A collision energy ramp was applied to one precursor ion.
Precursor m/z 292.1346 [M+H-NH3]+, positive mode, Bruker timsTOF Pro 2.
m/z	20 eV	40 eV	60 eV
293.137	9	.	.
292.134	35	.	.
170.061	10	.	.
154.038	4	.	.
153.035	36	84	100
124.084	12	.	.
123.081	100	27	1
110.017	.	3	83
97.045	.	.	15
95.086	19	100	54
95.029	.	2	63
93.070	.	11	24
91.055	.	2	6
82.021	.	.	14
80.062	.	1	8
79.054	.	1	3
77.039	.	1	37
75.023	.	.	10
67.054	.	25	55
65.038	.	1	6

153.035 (C8H6FO2+) becomes the base peak at high energy, while 123.081 (C8H11O+) holds that role at low energy.
Q: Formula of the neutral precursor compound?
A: C16H21FN2O3
Q: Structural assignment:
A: COc1ccc(C(=O)NC2CCCCCC2C(N)=O)c(F)c1
